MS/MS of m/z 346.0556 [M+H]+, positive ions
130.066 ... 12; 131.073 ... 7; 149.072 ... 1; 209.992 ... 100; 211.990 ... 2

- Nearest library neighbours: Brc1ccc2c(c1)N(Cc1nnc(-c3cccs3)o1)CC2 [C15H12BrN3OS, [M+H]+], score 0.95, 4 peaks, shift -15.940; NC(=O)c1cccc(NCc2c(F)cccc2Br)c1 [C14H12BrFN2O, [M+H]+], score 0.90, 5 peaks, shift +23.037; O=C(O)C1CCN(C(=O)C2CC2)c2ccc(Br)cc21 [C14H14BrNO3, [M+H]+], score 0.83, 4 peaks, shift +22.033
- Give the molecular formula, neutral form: C16H16BrN3O
- Fragmentation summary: 209.992 C9H9BrN+, 131.073 C9H9N+, 130.066 C9H8N+
- Mass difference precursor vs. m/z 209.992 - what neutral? C7H8N2O
- Calc. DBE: 10
- functional_groups: amide, aniline nitrogen, benzene ring, pyridine, aryl bromide
- Which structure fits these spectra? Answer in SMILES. O=C(CN1CCc2ccc(Br)cc21)NCc1ccccn1
- MS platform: Bruker timsTOF Pro 2
- Collision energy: 40 eV
- Collision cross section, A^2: 170.8
